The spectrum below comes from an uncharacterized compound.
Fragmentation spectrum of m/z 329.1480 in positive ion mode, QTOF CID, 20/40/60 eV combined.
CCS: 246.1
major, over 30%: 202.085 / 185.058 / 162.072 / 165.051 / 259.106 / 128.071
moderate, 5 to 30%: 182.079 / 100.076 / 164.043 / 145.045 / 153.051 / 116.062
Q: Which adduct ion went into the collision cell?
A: [M+H]+
Q: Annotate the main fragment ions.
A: 259.106 C12H14F3N2O+, 202.085 C10H11F3N+, 185.058 C10H8F3+, 165.051 C10H7F2+, 128.071 C6H10NO2+
Q: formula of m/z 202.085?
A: C10H11F3N+
Q: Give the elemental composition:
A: C16H19F3N2O2
Q: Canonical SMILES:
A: CCCC(=O)NCC(=O)NC1CC1c1ccccc1C(F)(F)F
